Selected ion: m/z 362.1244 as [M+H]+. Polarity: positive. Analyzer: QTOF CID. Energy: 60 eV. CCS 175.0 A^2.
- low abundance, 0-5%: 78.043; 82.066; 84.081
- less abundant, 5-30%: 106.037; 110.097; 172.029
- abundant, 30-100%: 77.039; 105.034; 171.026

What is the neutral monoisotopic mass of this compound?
361.1159
Determine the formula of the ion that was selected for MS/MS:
C16H22F2NO4S+
Fragment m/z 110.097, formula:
C7H12N+
Determine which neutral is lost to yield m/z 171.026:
C8H17NO2S
Diagnostic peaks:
84.081 = tetrahydropyridinium (piperidine type)
Formula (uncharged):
C16H21F2NO4S
Compute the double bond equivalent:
6
Functional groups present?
sulfone; tertiary amine; benzene ring; piperidine
Proposed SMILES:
CS(=O)(=O)CCC1CCCCN1Cc1cccc2c1OC(F)(F)O2
Compound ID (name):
1-[(2,2-difluoro-1,3-dioxaindan-4-yl)methyl]-2-(2-methanesulfonylethyl)piperidine
